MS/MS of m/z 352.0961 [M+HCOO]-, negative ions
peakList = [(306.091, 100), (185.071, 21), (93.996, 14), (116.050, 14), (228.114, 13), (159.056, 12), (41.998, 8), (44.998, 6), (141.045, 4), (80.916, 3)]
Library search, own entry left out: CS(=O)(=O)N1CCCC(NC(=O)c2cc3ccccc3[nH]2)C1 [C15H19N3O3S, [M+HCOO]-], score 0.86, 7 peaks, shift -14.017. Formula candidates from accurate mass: C15H18NO4P (+1.8 ppm), C14H17N3O3S (-3.8 ppm), C8H16F3N3O6 (-4.0 ppm); 24 CHNOPSFCl formulas within 5 ppm. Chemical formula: C14H17N3O3S. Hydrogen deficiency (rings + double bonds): 8. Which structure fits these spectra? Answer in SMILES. CS(=O)(=O)N1CCN(C(=O)c2cccc3cc[nH]c23)CC1. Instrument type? Orbitrap ID-X. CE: stepped or merged NCE 15/20/60.
